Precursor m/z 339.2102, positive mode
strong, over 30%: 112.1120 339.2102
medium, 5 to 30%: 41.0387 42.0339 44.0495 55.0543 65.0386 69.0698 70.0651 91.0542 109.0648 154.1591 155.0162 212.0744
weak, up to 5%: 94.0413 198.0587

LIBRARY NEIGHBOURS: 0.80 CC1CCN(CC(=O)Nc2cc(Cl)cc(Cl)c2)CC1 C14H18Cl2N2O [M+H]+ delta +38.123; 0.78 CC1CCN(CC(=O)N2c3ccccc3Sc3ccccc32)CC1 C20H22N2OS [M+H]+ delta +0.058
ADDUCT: [M+H]+
CANDIDATE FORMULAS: C18H30N2O2S (+0.4 ppm), C17H32ClFO3 (+1.5 ppm), C13H31ClN6S (+2.9 ppm), C16H35O3PS (-4.5 ppm); 16 CHNOPSFCl formulas within 5 ppm
FORMULA: C18H30N2O2S
PRECURSOR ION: C18H31N2O2S+
FRAGMENTS: 154.1591 C10H20N+; 112.1120 C7H14N+; 91.0542 C7H7+; 70.0651 C4H8N+; 69.0698 C5H9+; 65.0386 C5H5+; 44.0495 C2H6N+; 42.0339 C2H4N+
CLASS: Benzene and substituted derivatives / Benzenesulfonamides
SMILES: Cc1cccc(S(=O)(=O)N(C)C(C)CCN2CCC(C)CC2)c1
INSTRUMENT: Orbitrap ID-X, MSn scans merged into one pseudo-MS2
COLLISION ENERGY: stepped or merged NCE 20/40/45/60
